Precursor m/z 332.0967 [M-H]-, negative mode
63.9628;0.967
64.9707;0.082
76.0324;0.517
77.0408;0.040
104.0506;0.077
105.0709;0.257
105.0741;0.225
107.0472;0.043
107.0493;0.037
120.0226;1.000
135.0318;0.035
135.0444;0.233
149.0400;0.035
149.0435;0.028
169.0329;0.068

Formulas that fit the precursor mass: C8H21FN5O4PS (+1.2 ppm), C17H19NO4S (+1.5 ppm), C12H26Cl2NO3P (+3.7 ppm); 66 CHNOPSFCl formulas within 10 ppm
Predicted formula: C17H19NO4S
What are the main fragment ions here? 120.0226 C7H4O2-, 76.0324 C6H4-, 63.9628 O2S-
SMILES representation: COC(=O)c1ccc(CNS(=O)(=O)c2ccc(C)cc2C)cc1
Instrument: Bruker timsTOF Pro 2
Which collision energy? 60 eV
CCS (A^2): 182.6
